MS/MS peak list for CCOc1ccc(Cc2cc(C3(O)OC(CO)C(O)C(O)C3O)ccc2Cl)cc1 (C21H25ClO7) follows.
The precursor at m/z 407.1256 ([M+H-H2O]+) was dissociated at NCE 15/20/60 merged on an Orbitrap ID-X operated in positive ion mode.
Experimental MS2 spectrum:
S [>30%] at m/z 207.021, 135.080, 107.049.
M [5-30%] at m/z 273.068, 153.010, 165.010, 285.053, 181.065, 329.095, 249.032, 139.031, 267.043, 201.047, 182.073, 165.070, 167.026.
